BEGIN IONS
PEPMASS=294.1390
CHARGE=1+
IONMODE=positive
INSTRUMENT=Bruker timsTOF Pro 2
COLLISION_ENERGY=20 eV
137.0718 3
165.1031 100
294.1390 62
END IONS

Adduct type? [M+H]+. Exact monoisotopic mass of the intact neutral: 293.1310. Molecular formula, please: C13H19N5OS. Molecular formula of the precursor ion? C13H20N5OS+. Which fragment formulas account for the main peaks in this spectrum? 165.1031 C9H13N2O+, 137.0718 C7H9N2O+. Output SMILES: CCc1nsc(NC2CCCOC2c2nccn2C)n1. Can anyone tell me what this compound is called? 3-ethyl-N-[(2S,3S)-2-(1-methyl-1H-imidazol-2-yl)oxan-3-yl]-1,2,4-thiadiazol-5-amine.
